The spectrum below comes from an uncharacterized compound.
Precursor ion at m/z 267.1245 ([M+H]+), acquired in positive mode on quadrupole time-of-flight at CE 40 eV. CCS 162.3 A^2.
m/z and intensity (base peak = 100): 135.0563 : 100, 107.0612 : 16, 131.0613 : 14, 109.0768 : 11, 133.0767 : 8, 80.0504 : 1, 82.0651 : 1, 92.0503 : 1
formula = C15H14N4O
smiles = Cc1ncccc1NC(=O)Cc1c[nH]c2ncccc12
